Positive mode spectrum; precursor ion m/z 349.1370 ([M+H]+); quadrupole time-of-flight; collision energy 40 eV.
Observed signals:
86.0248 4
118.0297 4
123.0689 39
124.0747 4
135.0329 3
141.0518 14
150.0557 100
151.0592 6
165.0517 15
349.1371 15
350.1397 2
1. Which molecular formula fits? C18H18F2N2O3
2. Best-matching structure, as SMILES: O=C(Cc1ccc(OC)cn1)N1CC(O)CC1c1ccc(F)c(F)c1
